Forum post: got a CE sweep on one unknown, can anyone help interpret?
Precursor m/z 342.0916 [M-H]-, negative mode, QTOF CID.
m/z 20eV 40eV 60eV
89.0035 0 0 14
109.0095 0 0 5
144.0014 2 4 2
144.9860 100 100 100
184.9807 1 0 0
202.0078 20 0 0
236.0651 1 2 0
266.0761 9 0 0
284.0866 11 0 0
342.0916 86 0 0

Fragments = 284.0866 C14H16ClFNO2-; 202.0078 C8H6ClFNO2-; 144.9860 C6H3ClFO-; 89.0035 C6HO-
Formula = C16H19ClFNO4
Smiles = O=C(COc1ccc(Cl)c(F)c1)NC1CC(O)C12CCOCC2
Name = 2-(4-chloro-3-fluorophenoxy)-N-[(1R,3R)-3-hydroxy-7-oxaspiro[3.5]nonan-1-yl]acetamide
